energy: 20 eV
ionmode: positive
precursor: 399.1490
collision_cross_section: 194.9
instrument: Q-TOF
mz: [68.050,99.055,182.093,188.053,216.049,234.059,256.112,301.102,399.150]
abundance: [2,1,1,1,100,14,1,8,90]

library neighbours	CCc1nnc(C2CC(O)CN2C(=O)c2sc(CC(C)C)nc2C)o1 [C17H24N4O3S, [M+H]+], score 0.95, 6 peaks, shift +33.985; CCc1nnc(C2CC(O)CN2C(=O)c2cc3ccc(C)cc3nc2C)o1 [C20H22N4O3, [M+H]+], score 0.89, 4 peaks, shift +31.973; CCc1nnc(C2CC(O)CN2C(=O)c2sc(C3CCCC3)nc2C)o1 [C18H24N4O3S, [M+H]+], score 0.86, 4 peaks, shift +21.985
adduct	[M+H]+
formula	C20H22N4O3S
fragments	301.102 C16H17N2O2S+, 216.049 C12H10NOS+
groups	amide, alcohol, benzene ring, pyrrolidine, thiazole
smiles	c1(CC)nnc(C2CC(O)CN2C(=O)c2sc(Cc3ccccc3)nc2C)o1
